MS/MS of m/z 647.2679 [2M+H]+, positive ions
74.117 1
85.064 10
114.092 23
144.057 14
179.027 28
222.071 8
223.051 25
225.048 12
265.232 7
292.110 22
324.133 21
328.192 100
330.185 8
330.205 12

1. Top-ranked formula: C17H22ClNO3
2. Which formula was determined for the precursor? C34H45Cl2N2O6+
3. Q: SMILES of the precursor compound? COCC1(C)CN(C(=O)C2CC2c2cccc(Cl)c2)CCO1
4. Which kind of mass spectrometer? Bruker timsTOF Pro 2
5. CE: 60 eV
6. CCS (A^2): 246.7
